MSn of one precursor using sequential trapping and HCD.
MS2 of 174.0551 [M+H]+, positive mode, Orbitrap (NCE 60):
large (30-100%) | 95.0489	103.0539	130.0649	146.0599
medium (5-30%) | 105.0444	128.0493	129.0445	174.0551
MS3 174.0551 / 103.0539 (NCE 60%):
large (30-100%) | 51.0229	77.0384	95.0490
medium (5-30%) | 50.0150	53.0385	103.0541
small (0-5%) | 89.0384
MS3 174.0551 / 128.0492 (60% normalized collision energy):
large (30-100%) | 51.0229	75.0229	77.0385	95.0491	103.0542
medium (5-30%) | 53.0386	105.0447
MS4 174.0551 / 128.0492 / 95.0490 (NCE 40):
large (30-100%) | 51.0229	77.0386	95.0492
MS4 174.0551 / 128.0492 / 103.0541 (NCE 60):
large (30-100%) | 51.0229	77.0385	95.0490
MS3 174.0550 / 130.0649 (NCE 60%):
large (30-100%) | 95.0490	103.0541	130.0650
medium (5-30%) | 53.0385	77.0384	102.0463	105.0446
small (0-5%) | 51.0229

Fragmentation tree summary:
C10H8NO2+, minus CH2O2 gives C9H6N+
C10H8NO2+, minus CO2 gives C9H8N+
From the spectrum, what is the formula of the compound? C10H7NO2
Inferred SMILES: O=C(O)c1cncc2ccccc12
Identify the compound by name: Isoquinoline-4-carboxylic acid
